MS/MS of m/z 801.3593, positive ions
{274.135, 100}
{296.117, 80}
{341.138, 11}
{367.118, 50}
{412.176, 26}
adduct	[2M+Na]+
formula	C19H24FN5O3
groups	amide, imide, tertiary amine, urea, benzene ring, piperidine, aryl fluoride
smiles	c1cc(-c2noc(C3CCCN(C(C)C(=O)NC(=O)NCC)C3)n2)ccc1F
instrument	Bruker timsTOF Pro 2
collision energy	60 eV
ccs	271.6
